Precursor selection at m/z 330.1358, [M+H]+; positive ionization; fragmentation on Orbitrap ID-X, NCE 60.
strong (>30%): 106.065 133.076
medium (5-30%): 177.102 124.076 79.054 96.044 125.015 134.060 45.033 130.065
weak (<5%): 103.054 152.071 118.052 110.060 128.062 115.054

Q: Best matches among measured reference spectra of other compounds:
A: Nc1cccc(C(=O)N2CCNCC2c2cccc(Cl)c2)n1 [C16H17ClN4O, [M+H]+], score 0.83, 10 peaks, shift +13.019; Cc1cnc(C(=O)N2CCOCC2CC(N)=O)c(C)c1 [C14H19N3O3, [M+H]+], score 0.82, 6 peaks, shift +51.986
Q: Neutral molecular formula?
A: C18H20ClN3O
Q: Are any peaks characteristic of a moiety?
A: 125.015 = chlorobenzyl
Q: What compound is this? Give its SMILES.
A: c1(Cl)cccc(C2CNCCN2C(=O)c2ncccc2CC)c1
